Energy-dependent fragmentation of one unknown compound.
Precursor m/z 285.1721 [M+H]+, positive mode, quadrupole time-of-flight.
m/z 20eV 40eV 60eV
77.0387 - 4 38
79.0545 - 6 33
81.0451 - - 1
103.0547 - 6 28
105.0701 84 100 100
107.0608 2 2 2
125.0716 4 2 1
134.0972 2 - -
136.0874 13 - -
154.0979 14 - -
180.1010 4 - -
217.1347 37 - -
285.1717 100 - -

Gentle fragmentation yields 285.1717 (C16H21N4O+) as the main ion, while stronger fragmentation makes 105.0701 (C8H9+) the main ion.
Fragment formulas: 217.1347 C13H17N2O+; 136.0874 C7H10N3+; 105.0701 C8H9+; 103.0547 C8H7+; 79.0545 C6H7+; 77.0387 C6H5+. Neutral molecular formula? C16H20N4O. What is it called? N-[(4-methylphenyl)methyl]-2-[3-(1H-pyrazol-1-yl)azetidin-1-yl]acetamide. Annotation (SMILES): Cc1ccc(CNC(=O)CN2CC(n3cccn3)C2)cc1.
